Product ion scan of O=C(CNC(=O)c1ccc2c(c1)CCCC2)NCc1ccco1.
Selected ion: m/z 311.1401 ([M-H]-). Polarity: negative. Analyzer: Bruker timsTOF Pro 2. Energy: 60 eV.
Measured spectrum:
+ <5% at m/z 116.0513 [C8H6N-],154.0637,166.0613,168.0817 [C12H10N-],186.0944 [C12H12NO-].
++ 5-30% at m/z 66.0350 [C4H4N-],69.0346 [C4H5O-],94.0302 [C5H4NO-],131.0885 [C10H11-],142.0658 [C10H8N-],156.0817 [C11H10N-],166.0664,170.0983 [C12H12N-],184.0771 [C12H10NO-].
+++ >30% at m/z 78.0351 [C5H4N-],96.0460 [C5H6NO-].
